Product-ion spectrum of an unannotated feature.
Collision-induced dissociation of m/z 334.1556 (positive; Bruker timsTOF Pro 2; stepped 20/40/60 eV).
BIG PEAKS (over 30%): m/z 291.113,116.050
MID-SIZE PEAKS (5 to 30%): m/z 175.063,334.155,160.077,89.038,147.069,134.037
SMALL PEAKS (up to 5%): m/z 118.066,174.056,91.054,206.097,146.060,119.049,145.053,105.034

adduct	[M+H]+
formula	C20H19N3O2
smiles	c1cccc2c1C(=O)N(C)CC2C(=O)N(C)Cc1cccc(C#N)c1
